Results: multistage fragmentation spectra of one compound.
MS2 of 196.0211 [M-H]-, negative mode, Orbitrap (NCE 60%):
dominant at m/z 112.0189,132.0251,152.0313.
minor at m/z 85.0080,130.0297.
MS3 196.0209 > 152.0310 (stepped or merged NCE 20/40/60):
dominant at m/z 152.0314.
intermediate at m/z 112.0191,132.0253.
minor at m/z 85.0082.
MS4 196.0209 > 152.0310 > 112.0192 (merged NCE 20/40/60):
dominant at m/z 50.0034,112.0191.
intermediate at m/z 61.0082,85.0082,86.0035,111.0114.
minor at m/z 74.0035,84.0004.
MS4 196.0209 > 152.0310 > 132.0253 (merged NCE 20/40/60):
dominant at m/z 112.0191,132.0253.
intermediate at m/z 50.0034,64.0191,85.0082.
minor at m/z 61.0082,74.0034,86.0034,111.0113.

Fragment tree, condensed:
C9H4F2NO2- -(CO2)-> C8H4F2N- -(F2H2)-> C8H2N-
C9H4F2NO2- -(CO2)-> C8H4F2N- -(FH)-> C8H3FN-
1. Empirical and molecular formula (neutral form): C9H5F2NO2
2. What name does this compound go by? 4,5-DIFLUORO-1H-INDOLE-2-CARBOXYLIC ACID
3. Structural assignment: O=C(O)c1cc2c(F)c(F)ccc2[nH]1
